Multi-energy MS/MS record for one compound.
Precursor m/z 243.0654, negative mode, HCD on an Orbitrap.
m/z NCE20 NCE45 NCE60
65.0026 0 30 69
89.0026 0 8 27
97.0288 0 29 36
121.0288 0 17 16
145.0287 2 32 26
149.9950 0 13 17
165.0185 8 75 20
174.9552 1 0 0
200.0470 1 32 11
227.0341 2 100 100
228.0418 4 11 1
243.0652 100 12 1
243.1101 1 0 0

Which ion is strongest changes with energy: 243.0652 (C14H11O4-) at the low end, 227.0341 (C13H7O4-) at the high end.
- Name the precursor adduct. [M-H]-
- Which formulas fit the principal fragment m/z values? 228.0418 C13H8O4-, 227.0341 C13H7O4-, 200.0470 C12H8O3-, 165.0185 C8H5O4-, 149.9950 C7H2O4-, 121.0288 C7H5O2-, 97.0288 C5H5O2-, 89.0026 C6HO-
- Give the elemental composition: C14H12O4
- What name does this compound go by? Cotoin
- Annotated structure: COc1cc(O)c(C(=O)c2ccccc2)c(O)c1
- It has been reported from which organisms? Garcinia virgata
